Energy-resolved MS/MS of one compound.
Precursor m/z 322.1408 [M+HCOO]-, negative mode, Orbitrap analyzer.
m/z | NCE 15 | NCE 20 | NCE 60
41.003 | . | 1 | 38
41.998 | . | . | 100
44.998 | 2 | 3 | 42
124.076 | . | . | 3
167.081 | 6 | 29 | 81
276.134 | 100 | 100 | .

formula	C14H19N3O3
smiles	C(=O)(NC1(C(N)=O)CCCCC1)c1cc(C2CC2)no1
